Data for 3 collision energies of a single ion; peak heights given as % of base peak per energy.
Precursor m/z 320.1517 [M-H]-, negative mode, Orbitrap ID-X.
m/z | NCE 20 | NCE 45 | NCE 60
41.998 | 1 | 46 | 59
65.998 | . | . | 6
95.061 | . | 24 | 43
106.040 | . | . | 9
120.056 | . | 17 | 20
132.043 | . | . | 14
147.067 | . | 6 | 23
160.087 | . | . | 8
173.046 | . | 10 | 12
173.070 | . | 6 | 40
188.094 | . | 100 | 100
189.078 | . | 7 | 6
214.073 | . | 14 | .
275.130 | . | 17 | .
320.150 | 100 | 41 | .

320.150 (C18H18N5O-) is most intense at low collision energy but is overtaken by 188.094 (C9H10N5-) at high collision energy.
Determine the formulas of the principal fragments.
214.073 C10H8N5O-; 188.094 C9H10N5-; 173.070 C8H7N5-; 95.061 C5H7N2-; 41.998 CNO-
Top-ranked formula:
C18H19N5O
Q: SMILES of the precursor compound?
n1c(C)cc(C)n1-c1ncc(NC(=O)c2cc(C)ccc2C)cn1
